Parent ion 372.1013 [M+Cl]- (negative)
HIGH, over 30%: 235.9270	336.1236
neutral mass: 337.1314
formula: C20H19NO4
smiles: COc1cc(C(=O)Nc2ccc3ccccc3c2)cc(OC)c1OC
instrument: Orbitrap ID-X
collision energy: merged NCE 15/20/60
